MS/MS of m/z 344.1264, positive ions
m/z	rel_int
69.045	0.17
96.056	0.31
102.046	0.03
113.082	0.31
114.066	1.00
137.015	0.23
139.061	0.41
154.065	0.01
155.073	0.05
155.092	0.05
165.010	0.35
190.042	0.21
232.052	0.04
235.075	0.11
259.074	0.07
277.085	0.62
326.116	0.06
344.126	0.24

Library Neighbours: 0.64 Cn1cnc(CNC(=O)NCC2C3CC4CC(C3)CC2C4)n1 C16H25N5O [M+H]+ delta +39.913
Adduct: [M+H]+
Neutral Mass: 343.1200
Candidate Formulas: C17H26ClNS2 (-1.2 ppm), C13H23ClFNO6 (-2.0 ppm), C17H18ClN5O (-2.5 ppm), C14H27ClFNOS2 (-4.5 ppm); 35 CHNOPSFCl formulas within 5 ppm
Formula: C17H18ClN5O
Fragments: 277.085 C13H14ClN4O+, 235.075 C11H12ClN4+, 190.042 C11H9ClN+, 165.010 C9H6ClO+, 139.061 C5H7N4O+, 137.015 C8H6Cl+, 113.082 C4H9N4+, 96.056 C4H6N3+
Groups: amide, benzene ring, aryl chloride
Smiles: Cn1cnc(CNC(=O)CC(c2ccc(Cl)cc2)n2cccc2)n1
Instrument: Orbitrap ID-X
Collision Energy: NCE 15/20/60 merged
